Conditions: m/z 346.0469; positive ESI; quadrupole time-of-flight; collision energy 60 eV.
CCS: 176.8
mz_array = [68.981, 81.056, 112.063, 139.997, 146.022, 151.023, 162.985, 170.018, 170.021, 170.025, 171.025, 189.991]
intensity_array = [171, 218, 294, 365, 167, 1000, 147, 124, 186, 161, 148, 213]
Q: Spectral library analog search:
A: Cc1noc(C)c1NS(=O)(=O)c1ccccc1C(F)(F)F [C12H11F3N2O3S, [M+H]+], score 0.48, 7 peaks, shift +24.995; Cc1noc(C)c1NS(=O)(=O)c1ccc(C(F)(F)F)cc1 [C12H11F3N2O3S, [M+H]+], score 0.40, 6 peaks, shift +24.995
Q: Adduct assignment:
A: [M+H]+
Q: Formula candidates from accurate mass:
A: C13H10F3N3O3S (+0.4 ppm), C11H15F3NO4PS (-4.4 ppm), C18H16ClNS2 (-4.8 ppm), C8H17Cl2N7S2 (+9.4 ppm); 111 CHNOPSFCl formulas within 10 ppm
Q: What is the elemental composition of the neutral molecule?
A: C13H10F3N3O3S
Q: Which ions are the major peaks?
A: 189.991 C7H3F3NS+; 170.021 C8H3F3N+; 162.985 C8H3O2S+; 112.063 C5H8N2O+
Q: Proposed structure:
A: CCc1nc(CS(=O)(=O)c2ccc(C#N)c(C(F)(F)F)c2)no1
